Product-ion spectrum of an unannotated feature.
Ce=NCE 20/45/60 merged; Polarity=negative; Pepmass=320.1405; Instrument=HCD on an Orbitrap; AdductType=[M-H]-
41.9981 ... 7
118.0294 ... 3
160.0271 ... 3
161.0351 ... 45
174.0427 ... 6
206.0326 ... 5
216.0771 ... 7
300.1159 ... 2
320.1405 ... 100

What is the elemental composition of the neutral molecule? C19H19N3O2. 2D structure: O=c1[nH]c2ccccc2c(=O)n1CCN1CCc2ccccc2C1.
